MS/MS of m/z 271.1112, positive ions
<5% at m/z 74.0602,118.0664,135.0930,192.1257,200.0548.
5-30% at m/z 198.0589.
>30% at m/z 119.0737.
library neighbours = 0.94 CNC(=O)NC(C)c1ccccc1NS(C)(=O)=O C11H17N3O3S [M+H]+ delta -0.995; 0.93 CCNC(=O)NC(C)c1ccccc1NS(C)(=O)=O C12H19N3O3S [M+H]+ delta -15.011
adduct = [M+H]+
neutral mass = 270.1038
candidate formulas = C12H18N2O3S (+0.4 ppm), C12H15F5O (-1.4 ppm), C9H16F2N2O5 (+4.4 ppm), C17H15FO2 (-6.2 ppm); 30 CHNOPSFCl formulas within 10 ppm
formula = C12H18N2O3S
groups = amide, aniline nitrogen, sulfonamide, benzene ring
smiles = CCC(=O)NC(C)c1ccccc1NS(C)(=O)=O
instrument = Bruker timsTOF Pro 2
collision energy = 20 eV
ccs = 157.7
